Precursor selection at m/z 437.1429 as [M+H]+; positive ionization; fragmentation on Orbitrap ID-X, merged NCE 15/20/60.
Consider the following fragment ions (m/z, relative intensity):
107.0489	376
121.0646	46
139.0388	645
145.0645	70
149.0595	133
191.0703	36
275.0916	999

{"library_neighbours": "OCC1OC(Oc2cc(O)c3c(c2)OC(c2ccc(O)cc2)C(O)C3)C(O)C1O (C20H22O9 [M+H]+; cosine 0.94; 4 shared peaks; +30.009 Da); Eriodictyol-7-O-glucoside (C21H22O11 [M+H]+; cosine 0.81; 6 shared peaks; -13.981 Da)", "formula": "C21H24O10", "fragments": "275.0916 C15H15O5+, 191.0703 C11H11O3+, 149.0595 C9H9O2+, 139.0388 C7H7O3+, 121.0646 C8H9O+, 107.0489 C7H7O+", "neutral_losses": "C6H10O5 (an anhydrohexose) to 275.0916", "class": "Phenylpropanoids and polyketides > Flavonoids > Flavonoid glycosides", "np_class": "Shikimates and Phenylpropanoids > Flavonoids", "smiles": "OCC1OC(Oc2cc(O)c3c(c2)OC(c2ccc(O)cc2)C(O)C3)C(O)C(O)C1O"}
